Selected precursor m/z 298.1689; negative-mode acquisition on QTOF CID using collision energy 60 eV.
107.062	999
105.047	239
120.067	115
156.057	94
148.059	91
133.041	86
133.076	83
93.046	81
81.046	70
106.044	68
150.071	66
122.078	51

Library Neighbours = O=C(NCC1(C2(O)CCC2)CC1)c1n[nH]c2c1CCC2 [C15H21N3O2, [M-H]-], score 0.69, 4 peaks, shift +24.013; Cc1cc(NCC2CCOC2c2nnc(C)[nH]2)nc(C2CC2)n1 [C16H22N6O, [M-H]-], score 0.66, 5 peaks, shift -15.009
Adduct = [M-H]-
Neutral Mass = 299.1746
Formula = C16H21N5O
Fragments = 156.057 C9H6N3-, 133.041 C7H5N2O-, 107.062 C6H7N2-, 105.047 C6H5N2-, 93.046 C5H5N2-
Smiles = c1(C2CCCN(C(=O)c3n[nH]c4c3CCC4)C2)ccnn1C
Name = 1-{1H,4H,5H,6H-cyclopenta[c]pyrazole-3-carbonyl}-3-(1-methyl-1H-pyrazol-5-yl)piperidine
